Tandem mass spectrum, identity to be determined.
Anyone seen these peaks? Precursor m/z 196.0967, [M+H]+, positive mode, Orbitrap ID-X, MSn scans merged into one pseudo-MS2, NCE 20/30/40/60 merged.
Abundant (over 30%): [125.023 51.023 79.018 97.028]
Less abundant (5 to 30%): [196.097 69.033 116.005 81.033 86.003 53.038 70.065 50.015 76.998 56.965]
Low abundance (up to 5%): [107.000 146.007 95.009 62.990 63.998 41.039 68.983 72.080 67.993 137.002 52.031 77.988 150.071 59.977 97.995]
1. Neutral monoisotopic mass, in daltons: 195.0895
2. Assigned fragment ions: 125.023 C6H5O3+; 97.028 C5H5O2+; 81.033 C5H5O+; 79.018 C5H3O+; 70.065 C4H8N+; 69.033 C4H5O+; 53.038 C4H5+; 51.023 C4H3+
3. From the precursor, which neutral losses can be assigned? C4H9N (pyrrolidine) to 125.023
4. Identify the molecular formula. C10H13NO3
5. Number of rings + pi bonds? 5
6. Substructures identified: carboxylic acid, tertiary amine, pyrrolidine, furan
7. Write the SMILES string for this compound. O=C(O)c1ccc(CN2CCCC2)o1
